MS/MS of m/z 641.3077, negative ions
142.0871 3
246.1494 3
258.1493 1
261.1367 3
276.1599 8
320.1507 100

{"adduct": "[2M-H]-", "formula": "C17H23NO5", "fragments": "320.1507 C17H22NO5-; 276.1599 C16H22NO3-; 246.1494 C15H20NO2-", "smiles": "COc1cc(C(=O)O)ccc1CCNC(=O)C1CCOC(C)C1", "instrument": "Bruker timsTOF Pro 2", "collision_energy": "stepped 20/40/60 eV", "ccs": "262.8"}
